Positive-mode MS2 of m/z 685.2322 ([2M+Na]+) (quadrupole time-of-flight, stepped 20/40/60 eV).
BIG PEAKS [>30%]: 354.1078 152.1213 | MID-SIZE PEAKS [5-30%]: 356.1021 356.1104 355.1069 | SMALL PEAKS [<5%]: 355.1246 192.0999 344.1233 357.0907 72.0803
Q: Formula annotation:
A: C16H18ClN5O
Q: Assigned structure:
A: CC(C)N(Cc1c[nH]cn1)Cc1nnc(-c2ccccc2Cl)o1
